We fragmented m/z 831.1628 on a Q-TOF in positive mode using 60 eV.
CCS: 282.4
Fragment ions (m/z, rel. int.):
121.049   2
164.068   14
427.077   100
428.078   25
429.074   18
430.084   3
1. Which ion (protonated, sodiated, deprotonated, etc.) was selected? [2M+Na]+
2. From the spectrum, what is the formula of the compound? C19H20N2O4S2
3. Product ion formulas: 164.068 C7H11NNaO2+
4. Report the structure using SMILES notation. COC(=O)C1CCN(C(=O)COc2cc3sc(C)nc3c3sccc23)CC1
